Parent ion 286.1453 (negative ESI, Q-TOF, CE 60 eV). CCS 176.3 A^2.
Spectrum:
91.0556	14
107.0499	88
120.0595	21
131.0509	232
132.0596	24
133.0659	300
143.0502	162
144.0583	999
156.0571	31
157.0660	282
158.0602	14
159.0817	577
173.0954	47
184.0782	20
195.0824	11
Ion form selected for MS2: [M-H]-. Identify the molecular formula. C17H21NO3. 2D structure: Cc1c(CN(C)C(C(=O)O)C2CC2)oc2c(C)cccc12.
